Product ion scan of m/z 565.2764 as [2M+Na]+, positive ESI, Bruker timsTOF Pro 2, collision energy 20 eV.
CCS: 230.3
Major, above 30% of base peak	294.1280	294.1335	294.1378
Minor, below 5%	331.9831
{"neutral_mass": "271.1433", "formula": "C14H17N5O"}
